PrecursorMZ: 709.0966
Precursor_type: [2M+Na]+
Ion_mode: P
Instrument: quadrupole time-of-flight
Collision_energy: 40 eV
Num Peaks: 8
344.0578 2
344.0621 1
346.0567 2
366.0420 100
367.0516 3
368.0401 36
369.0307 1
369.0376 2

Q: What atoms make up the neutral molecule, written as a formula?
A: C14H12ClF2N3O3
